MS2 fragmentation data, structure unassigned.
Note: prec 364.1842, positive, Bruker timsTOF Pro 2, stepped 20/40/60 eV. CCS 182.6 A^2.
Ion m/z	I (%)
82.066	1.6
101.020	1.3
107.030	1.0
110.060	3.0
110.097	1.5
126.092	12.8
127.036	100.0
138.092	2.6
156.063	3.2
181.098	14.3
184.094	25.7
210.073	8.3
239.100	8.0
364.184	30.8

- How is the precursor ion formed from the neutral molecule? [M+H]+
- MolecularFormula: C19H23F2N3O2
- Structure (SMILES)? C1(N(Cc2c(F)cccc2F)C(=O)NCc2c(CC)noc2CC)CC1
- Compound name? 1-cyclopropyl-3-[(3,5-diethyl-1,2-oxazol-4-yl)methyl]-1-[(2,6-difluorophenyl)methyl]urea
